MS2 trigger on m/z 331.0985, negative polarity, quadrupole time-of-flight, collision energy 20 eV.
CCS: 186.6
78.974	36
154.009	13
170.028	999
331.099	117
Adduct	[M-H]-
Neutral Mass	332.1055
Formula	C14H16N6O2S
Smiles	Cc1nc2ccc(NCCc3ccc(S(N)(=O)=O)cc3)nn2n1
